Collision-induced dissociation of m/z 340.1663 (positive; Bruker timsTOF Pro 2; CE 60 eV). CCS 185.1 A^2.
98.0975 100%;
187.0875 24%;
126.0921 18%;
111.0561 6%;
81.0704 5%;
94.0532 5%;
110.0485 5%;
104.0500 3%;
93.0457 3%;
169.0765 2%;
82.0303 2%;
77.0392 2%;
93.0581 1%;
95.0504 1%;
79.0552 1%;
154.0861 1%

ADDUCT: [M+H]+
FORMULA: C19H21N3O3
FRAGMENTS: 187.0875 C11H11N2O+, 126.0921 C7H12NO+, 111.0561 C5H7N2O+, 98.0975 C6H12N+, 81.0704 C6H9+
GROUPS: amide; lactam; benzene ring; pyridine
SMILES: O=C(CN1CCCCCC1=O)Nc1cnccc1Oc1ccccc1
